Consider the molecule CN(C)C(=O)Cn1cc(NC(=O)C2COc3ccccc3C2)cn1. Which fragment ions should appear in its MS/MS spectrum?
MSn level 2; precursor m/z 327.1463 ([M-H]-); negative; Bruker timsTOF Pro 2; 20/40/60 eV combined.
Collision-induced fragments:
119.0506, 28% (C8H7O-) | 133.0660, 29% (C9H9O-) | 147.0456, 100% (C9H7O2-) | 327.1448, 74% (C17H19N4O3-)
